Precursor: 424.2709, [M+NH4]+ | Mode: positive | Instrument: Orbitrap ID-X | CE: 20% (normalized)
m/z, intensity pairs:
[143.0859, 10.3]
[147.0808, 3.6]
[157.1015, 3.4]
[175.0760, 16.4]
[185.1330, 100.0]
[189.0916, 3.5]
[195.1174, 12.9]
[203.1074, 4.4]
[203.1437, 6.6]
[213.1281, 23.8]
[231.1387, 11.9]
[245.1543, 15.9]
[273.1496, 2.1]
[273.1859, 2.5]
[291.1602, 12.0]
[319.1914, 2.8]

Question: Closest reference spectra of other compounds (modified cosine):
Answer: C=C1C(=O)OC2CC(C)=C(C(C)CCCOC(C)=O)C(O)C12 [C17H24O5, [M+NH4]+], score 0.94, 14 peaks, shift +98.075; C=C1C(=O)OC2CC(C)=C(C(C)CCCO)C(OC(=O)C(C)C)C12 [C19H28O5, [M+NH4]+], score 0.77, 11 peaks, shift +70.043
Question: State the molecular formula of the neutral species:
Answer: C23H34O6
Question: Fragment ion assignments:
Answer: 291.1602 C17H23O4+; 245.1543 C16H21O2+; 231.1387 C15H19O2+; 213.1281 C15H17O+; 203.1437 C14H19O+; 185.1330 C14H17+; 175.0760 C11H11O2+; 143.0859 C11H11+
Question: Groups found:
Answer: ester; lactone
Question: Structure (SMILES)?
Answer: C(=O)(CC(C)CC)OC1C(C(C)CCCOC(C)=O)=C(C)CC2OC(=O)C(=C)C21
